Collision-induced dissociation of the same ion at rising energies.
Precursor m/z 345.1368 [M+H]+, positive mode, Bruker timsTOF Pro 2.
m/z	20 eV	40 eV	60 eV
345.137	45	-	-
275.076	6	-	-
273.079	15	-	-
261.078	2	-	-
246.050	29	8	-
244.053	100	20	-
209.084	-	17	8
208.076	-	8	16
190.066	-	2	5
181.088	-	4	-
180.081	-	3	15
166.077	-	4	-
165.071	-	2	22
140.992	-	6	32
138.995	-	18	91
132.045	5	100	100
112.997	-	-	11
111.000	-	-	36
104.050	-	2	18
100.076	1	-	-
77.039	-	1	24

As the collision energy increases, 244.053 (C14H11ClNO+) gives way to 132.045 (C8H6NO+) as the dominant ion.
{"formula": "C19H21ClN2O2", "smiles": "O=C(Nc1cccc(CNC2CCOCC2)c1)c1ccccc1Cl"}
